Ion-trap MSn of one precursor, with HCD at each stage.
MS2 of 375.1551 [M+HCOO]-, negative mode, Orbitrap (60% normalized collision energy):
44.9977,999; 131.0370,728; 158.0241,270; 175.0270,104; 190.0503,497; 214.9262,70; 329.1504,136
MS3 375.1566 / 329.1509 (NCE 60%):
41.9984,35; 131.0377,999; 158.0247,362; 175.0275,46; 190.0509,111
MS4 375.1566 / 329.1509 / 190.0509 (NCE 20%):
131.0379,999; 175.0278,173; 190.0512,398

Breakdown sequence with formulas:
C19H23N2O6-, minus CH2O2 gives C18H21N2O4-, minus C8H13NO gives C10H8NO3-
formula	C18H22N2O4
smiles	COC(=O)c1cc2cc(NC(=O)CCC3CCNCC3)ccc2o1
